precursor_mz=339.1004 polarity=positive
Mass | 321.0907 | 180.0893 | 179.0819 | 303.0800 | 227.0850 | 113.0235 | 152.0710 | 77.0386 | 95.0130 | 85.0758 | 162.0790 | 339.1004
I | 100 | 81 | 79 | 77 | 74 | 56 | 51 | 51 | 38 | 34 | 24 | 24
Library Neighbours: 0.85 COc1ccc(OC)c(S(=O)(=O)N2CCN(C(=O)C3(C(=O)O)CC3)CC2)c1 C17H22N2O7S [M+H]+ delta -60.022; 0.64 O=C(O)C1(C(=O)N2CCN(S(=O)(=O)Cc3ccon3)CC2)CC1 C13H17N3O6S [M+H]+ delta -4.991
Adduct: [M+H]+
Candidate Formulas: C18H14F4O2 (+0.4 ppm), C15H18N2O5S (-1.5 ppm), C15H21ClF2O2S (+3.7 ppm), C16H16F2N2O2S (+9.1 ppm); 91 CHNOPSFCl formulas within 10 ppm
Formula: C15H18N2O5S
Fragments: 321.0907 C15H17N2O4S+; 303.0800 C15H15N2O3S+; 227.0850 C10H15N2O2S+; 180.0893 C9H12N2O2+; 179.0819 C9H11N2O2+; 152.0710 C8H10NO2+; 113.0235 C5H5O3+; 77.0386 C6H5+
Diagnostic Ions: 77.0386 = phenyl
Groups: carboxylic acid; amide; sulfonamide; benzene ring; piperazine
Smiles: S(=O)(=O)(c1ccccc1)N1CCN(C(=O)C2(C(=O)O)CC2)CC1
Instrument: Bruker timsTOF Pro 2
Collision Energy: 20/40/60 eV combined
Ccs: 173.0
